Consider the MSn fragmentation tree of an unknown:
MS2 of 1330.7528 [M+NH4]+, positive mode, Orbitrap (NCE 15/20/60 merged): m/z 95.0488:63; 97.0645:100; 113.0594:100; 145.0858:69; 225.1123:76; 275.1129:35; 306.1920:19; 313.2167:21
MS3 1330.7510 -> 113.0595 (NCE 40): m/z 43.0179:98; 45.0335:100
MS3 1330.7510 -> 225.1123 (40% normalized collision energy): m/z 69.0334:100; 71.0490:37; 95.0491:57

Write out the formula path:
C67H112NO25+ -(C61H103NO23)-> C6H9O2+
formula: C67H108O25
class: Lipids and lipid-like molecules > Steroids and steroid derivatives > Steroidal glycosides
smiles: CC=C(C)C(=O)OC1CC2C(CC=C3CC(OC4CC(OC)C(OC5CC(OC)C(OC6CC(OC)C(OC7CC(OC)C(OC8CC(OC)C(OC9OC(CO)C(O)C(O)C9O)C(C)O8)C(C)O7)C(C)O6)C(C)O5)C(C)O4)CCC32C)C2(O)CCC(C(C)=O)C12C
